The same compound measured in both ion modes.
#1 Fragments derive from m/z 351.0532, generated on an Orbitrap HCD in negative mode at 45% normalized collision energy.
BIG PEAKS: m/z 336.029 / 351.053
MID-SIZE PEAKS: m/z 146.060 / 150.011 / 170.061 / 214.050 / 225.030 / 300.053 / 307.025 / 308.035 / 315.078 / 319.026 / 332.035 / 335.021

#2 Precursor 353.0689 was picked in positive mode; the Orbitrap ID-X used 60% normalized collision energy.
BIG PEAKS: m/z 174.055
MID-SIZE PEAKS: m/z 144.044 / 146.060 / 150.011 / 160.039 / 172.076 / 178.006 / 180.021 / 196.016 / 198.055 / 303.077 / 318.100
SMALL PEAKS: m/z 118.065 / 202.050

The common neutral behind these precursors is 352.0605 from 351.0532 as [M-H]-; 352.0616 from 353.0689 as [M+H]+.
1. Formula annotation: C19H13ClN2O3
2. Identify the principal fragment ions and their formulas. from the [M+H]+ precursor, 303.077 C18H11N2O3+, 178.006 C9H5ClNO+, 174.055 C10H8NO2+, 150.011 C8H5ClN+, 146.060 C9H8NO+
3. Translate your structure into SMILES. c12cc(O)ccc1n(C)c1c2C(=O)C(Nc2ccc(Cl)cc2)=CC1=O
4. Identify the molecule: Antifungal agent 1
